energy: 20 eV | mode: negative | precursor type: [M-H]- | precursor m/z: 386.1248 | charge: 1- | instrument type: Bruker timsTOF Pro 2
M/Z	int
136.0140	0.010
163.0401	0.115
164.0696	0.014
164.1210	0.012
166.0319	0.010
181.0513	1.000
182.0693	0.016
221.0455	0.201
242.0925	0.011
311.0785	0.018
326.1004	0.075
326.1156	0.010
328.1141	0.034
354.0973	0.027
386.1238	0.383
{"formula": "C20H21NO7", "smiles": "COC(=O)c1ccc(OC)cc1OCC(=O)Nc1ccc2c(c1)OCCCO2", "name": "methyl 2-{[(3,4-dihydro-2H-1,5-benzodioxepin-7-yl)carbamoyl]methoxy}-4-methoxybenzoate"}
